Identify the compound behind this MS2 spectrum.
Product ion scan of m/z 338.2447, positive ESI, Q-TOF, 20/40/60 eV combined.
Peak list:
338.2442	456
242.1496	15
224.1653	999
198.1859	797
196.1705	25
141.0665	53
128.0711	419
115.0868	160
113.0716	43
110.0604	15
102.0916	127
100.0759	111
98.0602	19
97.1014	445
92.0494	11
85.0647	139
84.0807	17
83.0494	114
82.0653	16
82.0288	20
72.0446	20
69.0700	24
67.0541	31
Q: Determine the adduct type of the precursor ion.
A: [M+H]+
Q: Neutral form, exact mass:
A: 337.2365
Q: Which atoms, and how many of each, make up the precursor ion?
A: C18H32N3O3+
Q: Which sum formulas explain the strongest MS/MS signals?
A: 224.1653 C13H22NO2+, 198.1859 C12H24NO+, 97.1014 C7H13+
Q: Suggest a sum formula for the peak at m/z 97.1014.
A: C7H13+
Q: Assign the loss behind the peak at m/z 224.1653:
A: C5H10N2O
Q: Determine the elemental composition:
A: C18H31N3O3
Q: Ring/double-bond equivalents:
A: 5
Q: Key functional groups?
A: lactam, urea
Q: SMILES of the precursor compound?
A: CC1CCC(N(CC2CCCO2)C(=O)NC2CCN(C)C2=O)CC1
